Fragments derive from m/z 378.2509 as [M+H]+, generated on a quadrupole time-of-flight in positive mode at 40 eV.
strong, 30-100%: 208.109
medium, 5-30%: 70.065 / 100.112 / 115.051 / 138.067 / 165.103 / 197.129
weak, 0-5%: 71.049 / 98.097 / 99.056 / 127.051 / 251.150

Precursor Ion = C19H32N5O3+
Fragments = 208.109 C10H14N3O2+; 197.129 C10H17N2O2+; 138.067 C6H8N3O+; 115.051 C4H7N2O2+; 70.065 C4H8N+
Diagnostic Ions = 70.065 = pyrrolinium (proline/pyrrolidine immonium)
Formula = C19H31N5O3
Groups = amide, urea, piperidine, pyrrolidine
Smiles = CC(NC(=O)N1CCCC1c1noc(C(C)C)n1)C(=O)N1CCCCC1C
